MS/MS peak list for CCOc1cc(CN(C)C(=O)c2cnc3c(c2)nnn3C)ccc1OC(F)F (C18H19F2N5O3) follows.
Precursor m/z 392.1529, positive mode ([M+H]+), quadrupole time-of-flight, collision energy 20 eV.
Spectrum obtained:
  392.1533: 20.4
  372.1473: 100.0
  352.1402: 2.5
  344.1157: 14.9
  324.1094: 39.3
  296.1031: 4.3
  201.0723: 3.6
  181.0666: 12.1
  161.0461: 4.5
  153.0350: 47.3
